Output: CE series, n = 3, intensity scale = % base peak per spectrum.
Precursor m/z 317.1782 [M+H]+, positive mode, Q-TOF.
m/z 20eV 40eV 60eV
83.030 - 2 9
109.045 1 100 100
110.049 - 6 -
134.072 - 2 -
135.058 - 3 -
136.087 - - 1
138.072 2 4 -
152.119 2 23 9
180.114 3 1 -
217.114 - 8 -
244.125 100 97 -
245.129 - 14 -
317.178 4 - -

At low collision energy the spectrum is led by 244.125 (C14H15FN3+); at high energy, 109.045 (C7H6F+) takes over.
Question: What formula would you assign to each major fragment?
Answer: 244.125 C14H15FN3+, 109.045 C7H6F+
Question: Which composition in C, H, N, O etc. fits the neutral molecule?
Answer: C17H21FN4O
Question: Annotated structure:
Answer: CN(C)C(=O)C1c2cnn(C)c2CCN1Cc1cccc(F)c1
Question: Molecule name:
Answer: 5-[(3-fluorophenyl)methyl]-N,N,1-trimethyl-1H,4H,5H,6H,7H-pyrazolo[4,3-c]pyridine-4-carboxamide
